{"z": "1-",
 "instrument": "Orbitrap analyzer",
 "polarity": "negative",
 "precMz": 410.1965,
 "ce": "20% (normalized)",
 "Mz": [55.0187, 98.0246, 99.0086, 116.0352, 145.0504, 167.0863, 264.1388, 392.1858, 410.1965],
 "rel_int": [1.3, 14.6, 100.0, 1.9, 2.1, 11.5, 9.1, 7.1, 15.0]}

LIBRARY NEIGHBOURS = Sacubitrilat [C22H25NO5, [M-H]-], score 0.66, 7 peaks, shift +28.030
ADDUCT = [M-H]-
NEUTRAL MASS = 411.2046
FORMULA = C24H29NO5
FRAGMENTS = 392.1858 C24H26NO4-; 264.1388 C18H18NO-; 167.0863 C13H11-; 99.0086 C4H3O3-; 98.0246 C4H4NO2-
CLASS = Benzenoids > Benzene and substituted derivatives > Biphenyls and derivatives
SMILES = c1(CC(CC(C)C(=O)OCC)NC(=O)CCC(=O)O)ccc(-c2ccccc2)cc1
NAME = Sacubitril
